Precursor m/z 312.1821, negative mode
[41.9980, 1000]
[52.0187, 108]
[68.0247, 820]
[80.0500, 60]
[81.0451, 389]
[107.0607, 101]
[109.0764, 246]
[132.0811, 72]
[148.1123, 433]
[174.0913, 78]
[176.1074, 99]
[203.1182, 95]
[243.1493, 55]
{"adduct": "[M-H]-", "neutral_mass": "313.1903", "formula": "C17H23N5O", "smiles": "CC(C)(C)c1ccc(NC(=O)N2CC(Cn3ccnn3)C2)cc1", "instrument": "Orbitrap ID-X", "collision_energy": "NCE 60"}
